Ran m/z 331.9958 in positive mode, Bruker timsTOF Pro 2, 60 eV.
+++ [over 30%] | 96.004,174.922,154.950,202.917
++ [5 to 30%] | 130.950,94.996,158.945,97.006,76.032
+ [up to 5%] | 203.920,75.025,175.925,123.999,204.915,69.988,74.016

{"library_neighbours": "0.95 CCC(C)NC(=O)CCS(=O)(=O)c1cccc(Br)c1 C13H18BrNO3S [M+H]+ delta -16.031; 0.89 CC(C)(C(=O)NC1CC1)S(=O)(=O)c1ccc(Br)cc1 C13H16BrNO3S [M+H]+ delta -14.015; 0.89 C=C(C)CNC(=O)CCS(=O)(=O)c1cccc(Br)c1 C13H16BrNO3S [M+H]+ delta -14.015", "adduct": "[M+H]+", "formula": "C12H14BrNO3S", "rdbe": "6", "groups": "amide, sulfone, benzene ring, aryl bromide", "smiles": "O=C(CCS(=O)(=O)c1cccc(Br)c1)NC1CC1"}
